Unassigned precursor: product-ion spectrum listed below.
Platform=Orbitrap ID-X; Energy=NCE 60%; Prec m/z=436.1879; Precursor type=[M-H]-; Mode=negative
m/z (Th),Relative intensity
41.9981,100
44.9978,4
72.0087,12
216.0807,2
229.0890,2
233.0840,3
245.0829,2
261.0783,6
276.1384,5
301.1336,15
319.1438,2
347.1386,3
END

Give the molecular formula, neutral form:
C24H27N3O5
Please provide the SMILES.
CC(O)C(NC(=O)c1ccc(C#Cc2ccc(CN3CCOCC3)cc2)cc1)C(=O)NO
